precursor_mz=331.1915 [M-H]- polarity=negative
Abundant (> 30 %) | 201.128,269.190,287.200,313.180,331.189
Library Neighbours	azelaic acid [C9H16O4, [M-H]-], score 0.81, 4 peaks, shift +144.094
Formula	C20H28O4
Precursor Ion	C20H27O4-
Fragments	313.180 C20H25O3-; 287.200 C19H27O2-; 269.190 C19H25O-; 201.128 C14H17O-
Rdbe	7
Instrument	Orbitrap ID-X
Collision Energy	NCE 60%
